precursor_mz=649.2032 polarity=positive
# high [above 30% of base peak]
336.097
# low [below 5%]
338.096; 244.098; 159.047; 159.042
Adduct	[2M+Na]+
Neutral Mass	313.1063
Formula	C16H15N3O4
Name	4-(7-methyl-1-benzofuran-2-carbonyl)-3-(1,2,4-oxadiazol-3-yl)morpholine
Smiles	Cc1cccc2cc(C(=O)N3CCOCC3c3ncon3)oc12
Instrument	Bruker timsTOF Pro 2
Collision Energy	40 eV
Ccs	245.9
